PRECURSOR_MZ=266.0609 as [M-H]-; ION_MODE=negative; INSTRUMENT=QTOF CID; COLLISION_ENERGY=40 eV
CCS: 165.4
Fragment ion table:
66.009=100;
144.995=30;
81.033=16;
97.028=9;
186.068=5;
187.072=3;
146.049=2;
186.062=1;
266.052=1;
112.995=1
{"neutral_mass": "267.0678", "precursor_ion": "C11H12N3O3S-", "fragments": "66.009 C2N3-", "formula": "C11H13N3O3S", "rdbe": "7", "groups": "methoxy; benzene ring", "name": "3-[(3-methoxyphenyl)methanesulfonyl]-5-methyl-4H-1,2,4-triazole", "smiles": "COc1cccc(CS(=O)(=O)c2nnc(C)[nH]2)c1"}
